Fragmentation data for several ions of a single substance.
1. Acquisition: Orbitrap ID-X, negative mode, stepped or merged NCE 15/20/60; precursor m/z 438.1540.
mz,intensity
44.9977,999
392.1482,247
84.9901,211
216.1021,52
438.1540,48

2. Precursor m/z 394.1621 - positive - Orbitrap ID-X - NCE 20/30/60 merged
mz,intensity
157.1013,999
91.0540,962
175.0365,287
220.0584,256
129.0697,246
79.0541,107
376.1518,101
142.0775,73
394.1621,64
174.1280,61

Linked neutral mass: 393.1558 from 438.1540 as [M+HCOO]-; 393.1548 from 394.1621 as [M+H]+
formula: C21H22F3NO3
fragments: from the [M+HCOO]- precursor, 392.1482 C21H21F3NO3-; 216.1021 C13H14NO2-; 84.9901 CF3O-
smiles: O=C(Cc1ccc(OC(F)(F)F)cc1)NC1CCC(O)(c2ccccc2)CC1
